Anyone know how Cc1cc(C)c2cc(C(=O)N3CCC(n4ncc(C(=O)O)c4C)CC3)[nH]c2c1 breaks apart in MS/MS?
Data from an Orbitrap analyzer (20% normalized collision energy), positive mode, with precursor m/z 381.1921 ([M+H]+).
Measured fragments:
strong (>30%): 172.0758 [C11H10NO+] 192.1132 [C10H14N3O+] 210.1240 [C10H16N3O2+] 236.1032 [C11H14N3O3+]
weak (<5%): 109.0396 [C5H5N2O+] 158.0965 163.0555 169.1460 381.1894
